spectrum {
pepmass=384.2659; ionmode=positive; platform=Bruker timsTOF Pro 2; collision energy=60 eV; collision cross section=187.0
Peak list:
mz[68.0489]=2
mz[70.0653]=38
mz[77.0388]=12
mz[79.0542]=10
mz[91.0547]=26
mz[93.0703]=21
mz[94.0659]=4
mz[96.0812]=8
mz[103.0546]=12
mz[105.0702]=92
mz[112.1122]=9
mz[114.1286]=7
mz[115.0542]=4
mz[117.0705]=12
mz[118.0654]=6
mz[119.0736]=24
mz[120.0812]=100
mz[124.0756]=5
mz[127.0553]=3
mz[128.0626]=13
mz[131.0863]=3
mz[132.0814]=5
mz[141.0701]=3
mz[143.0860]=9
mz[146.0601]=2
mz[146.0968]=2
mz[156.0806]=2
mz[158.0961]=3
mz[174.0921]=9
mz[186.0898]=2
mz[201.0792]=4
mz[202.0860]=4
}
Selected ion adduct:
[M+H]+
What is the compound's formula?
C23H33N3O2
Main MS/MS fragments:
128.0626 C10H8+, 120.0812 C8H10N+, 119.0736 C8H9N+, 105.0702 C8H9+, 103.0546 C8H7+, 93.0703 C7H9+, 91.0547 C7H7+, 70.0653 C4H8N+
Exam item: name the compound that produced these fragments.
1-cyclopropyl-N-({4-[(3,5-dimethylpiperidin-1-yl)methyl]phenyl}methyl)-5-oxopyrrolidine-3-carboxamide
Annotation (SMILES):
C1C(C(=O)NCc2ccc(CN3CC(C)CC(C)C3)cc2)CC(=O)N1C1CC1
